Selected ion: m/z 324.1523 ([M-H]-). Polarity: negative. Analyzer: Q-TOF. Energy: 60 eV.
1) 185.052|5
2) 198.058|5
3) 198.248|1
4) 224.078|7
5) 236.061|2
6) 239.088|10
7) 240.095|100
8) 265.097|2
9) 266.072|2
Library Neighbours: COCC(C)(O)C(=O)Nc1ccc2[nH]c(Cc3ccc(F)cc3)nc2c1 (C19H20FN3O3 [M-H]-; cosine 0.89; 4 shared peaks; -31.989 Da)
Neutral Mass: 325.1590
Formula: C19H20FN3O
Smiles: CC(=O)Nc1c(C)cccc1-c1nc2ccc(F)cc2n1C(C)C
Name: N-{2-[6-fluoro-1-(propan-2-yl)-1H-1,3-benzodiazol-2-yl]-6-methylphenyl}acetamide
